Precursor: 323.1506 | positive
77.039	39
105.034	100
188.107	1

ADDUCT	[M+H]+
NEUTRAL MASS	322.1430
CANDIDATE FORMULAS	C18H18N4O2 (+1.1 ppm), C13H19ClN8 (+3.7 ppm), C11H15FN10O (+5.9 ppm), C12H22F4O5 (+9.3 ppm); 39 CHNOPSFCl formulas within 10 ppm
FORMULA	C18H18N4O2
FRAGMENTS	105.034 C7H5O+, 77.039 C6H5+
DIAGNOSTIC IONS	105.034 = benzoyl; 77.039 = phenyl
GROUPS	amide, nitrile, benzene ring, piperidine
SMILES	N#Cc1c[nH]c(C(=O)NC2CCN(C(=O)c3ccccc3)CC2)c1
INSTRUMENT	Bruker timsTOF Pro 2
COLLISION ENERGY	40 eV
CCS	188.6
